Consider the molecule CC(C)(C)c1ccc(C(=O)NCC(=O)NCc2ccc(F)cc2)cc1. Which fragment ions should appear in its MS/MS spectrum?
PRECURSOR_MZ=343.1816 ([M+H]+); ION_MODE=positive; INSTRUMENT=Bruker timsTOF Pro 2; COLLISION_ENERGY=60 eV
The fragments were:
m/z,intensity
161.0968,100
118.0782,57
146.0733,47
105.0704,42
91.0547,33
133.1018,17
109.0453,16
117.0704,14
115.0547,7
77.0390,6
131.0858,6
79.0548,6
103.0545,6
93.0702,5
131.0491,3
90.0467,3
Ion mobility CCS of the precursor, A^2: 196.8
